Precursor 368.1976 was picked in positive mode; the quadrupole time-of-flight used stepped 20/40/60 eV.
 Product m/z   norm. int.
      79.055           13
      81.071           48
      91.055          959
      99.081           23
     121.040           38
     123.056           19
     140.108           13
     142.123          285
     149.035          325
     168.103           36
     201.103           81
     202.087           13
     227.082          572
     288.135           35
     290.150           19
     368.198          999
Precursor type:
[M+H]+
What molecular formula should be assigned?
C21H25N3O3
Tentative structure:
O=C(Nc1ccnc(OCc2ccccc2)c1)N1CCOC2(CCCC2)C1
